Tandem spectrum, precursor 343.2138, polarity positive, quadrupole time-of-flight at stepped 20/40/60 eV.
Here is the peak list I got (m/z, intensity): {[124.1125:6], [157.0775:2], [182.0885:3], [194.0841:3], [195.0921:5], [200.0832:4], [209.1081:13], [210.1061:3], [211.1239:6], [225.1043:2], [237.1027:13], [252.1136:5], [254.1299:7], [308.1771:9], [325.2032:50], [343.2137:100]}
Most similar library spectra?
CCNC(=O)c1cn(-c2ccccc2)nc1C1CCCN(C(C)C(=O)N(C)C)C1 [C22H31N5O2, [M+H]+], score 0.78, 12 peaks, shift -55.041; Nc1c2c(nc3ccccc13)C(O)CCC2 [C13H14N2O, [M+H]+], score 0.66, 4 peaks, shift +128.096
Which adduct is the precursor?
[M+H]+
Determine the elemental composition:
C19H26N4O2
Main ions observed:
325.2032 C19H25N4O+, 308.1771 C19H22N3O+, 254.1299 C15H16N3O+, 252.1136 C15H14N3O+, 237.1027 C15H13N2O+, 211.1239 C14H15N2+, 209.1081 C14H13N2+, 124.1125 C8H14N+
Translate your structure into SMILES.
C1(c2nn(-c3ccccc3)cc2C(N)=O)CCCN(CC(C)(C)O)C1
Which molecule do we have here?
3-[1-(2-hydroxy-2-methylpropyl)piperidin-3-yl]-1-phenyl-1H-pyrazole-4-carboxamide
